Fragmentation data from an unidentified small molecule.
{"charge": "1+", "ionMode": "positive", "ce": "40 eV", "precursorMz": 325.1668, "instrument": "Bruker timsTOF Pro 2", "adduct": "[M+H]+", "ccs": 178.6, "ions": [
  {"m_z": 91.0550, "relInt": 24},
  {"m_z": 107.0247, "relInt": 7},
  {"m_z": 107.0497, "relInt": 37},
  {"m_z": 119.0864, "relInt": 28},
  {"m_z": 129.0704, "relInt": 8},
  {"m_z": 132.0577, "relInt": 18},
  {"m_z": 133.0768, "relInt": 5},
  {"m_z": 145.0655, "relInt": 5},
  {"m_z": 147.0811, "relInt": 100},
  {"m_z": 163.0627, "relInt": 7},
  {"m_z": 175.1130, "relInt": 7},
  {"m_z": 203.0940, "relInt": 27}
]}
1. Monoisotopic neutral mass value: 324.1586
2. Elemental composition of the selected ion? C18H21N4O2+
3. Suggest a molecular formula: C18H20N4O2
4. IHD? 11
5. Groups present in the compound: benzene ring, pyrrolidine, pyrimidine
6. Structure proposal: CCOc1ccc(C2CCCN2c2ncnc3onc(C)c23)cc1
